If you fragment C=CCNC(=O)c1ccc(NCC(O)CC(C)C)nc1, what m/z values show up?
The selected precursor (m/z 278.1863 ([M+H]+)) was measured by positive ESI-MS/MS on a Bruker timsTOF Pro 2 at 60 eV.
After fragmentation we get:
{"peaks": {"78.035": [100, "C5H4N+"],"119.061": [70, "C7H7N2+"],"106.053": [63, "C6H6N2+"],"118.053": [60, "C7H6N2+"],"147.055": [47, "C8H7N2O+"],"121.040": [47, "C6H5N2O+"],"202.098": [37, "C11H12N3O+"],"117.045": [31, "C7H5N2+"],"93.046": [28, "C5H5N2+"],"161.072": [24, "C9H9N2O+"],"94.054": [21, "C5H6N2+"],"133.077": [21, "C8H9N2+"],"135.056": [18, "C7H7N2O+"],"106.066": 18,"105.045": [17, "C6H5N2+"]}}
Collision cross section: 175.7
